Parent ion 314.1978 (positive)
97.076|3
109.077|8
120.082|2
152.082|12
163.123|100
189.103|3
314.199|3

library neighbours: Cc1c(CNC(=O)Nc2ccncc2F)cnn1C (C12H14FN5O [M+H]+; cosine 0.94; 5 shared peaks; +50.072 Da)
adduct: [M+H]+
neutral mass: 313.1903
candidate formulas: C17H23N5O (+0.8 ppm), C14H24FN5O2 (-2.8 ppm), C10H28N5O4P (+8.4 ppm); 18 CHNOPSFCl formulas within 10 ppm
formula: C17H23N5O
fragments: 163.123 C10H15N2+, 152.082 C7H10N3O+, 109.077 C6H9N2+
smiles: Cc1cc(CNC(=O)N2CCN(c3ccccc3)CC2)n(C)n1
instrument: Bruker timsTOF Pro 2
collision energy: 20 eV
ccs: 182.6
